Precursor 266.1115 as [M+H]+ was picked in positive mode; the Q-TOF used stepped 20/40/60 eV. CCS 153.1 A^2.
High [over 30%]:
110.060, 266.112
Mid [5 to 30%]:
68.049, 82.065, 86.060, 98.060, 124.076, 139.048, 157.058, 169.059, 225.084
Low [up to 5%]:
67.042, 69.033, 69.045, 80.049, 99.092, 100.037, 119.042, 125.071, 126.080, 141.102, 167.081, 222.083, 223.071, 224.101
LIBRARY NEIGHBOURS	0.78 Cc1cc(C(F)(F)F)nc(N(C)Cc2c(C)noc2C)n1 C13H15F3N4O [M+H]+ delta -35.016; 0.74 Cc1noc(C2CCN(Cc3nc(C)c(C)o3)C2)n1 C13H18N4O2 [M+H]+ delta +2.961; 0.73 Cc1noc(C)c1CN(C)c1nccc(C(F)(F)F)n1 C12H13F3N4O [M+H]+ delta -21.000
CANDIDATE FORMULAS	C10H14F3N3O2 (+1.6 ppm), C8H11N9O2 (+2.5 ppm), C13H16FN3S (-2.5 ppm), C12H15N3O4 (-7.7 ppm); 14 CHNOPSFCl formulas within 10 ppm
FORMULA	C10H14F3N3O2
FRAGMENTS	169.059 C5H8F3N2O+; 110.060 C6H8NO+; 82.065 C5H8N+
SMILES	Cc1noc(C)c1CN(C)C(=O)NCC(F)(F)F
